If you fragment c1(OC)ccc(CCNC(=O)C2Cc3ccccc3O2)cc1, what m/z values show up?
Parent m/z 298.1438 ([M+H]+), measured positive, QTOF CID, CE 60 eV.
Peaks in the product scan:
strong (>30%): 77.039 [C6H5+] 79.055 [C6H7+] 91.055 [C7H7+] 103.055 [C8H7+] 105.070 [C8H9+]
medium (5-30%): 119.050 [C8H7O+] 120.058 [C8H8O+] 135.081 [C9H11O+]
weak (<5%): 65.039 [C5H5+] 92.026 [C6H4O+] 94.042 [C6H6O+] 102.047 [C8H6+] 108.058 [C7H8O+]
CCS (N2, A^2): 168.9
